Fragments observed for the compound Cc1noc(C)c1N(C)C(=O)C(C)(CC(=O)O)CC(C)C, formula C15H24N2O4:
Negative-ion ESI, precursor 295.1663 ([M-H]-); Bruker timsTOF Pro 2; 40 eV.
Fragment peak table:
96.0437: 3 / 109.0639: 3 / 110.0477: 8 / 112.0160: 15 / 123.0565: 10 / 123.0799: 3 / 125.0483: 7 / 125.0966: 100 / 141.1271: 24 / 154.0637: 9 / 156.1400: 7 / 169.0872: 16
CCS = 170.0
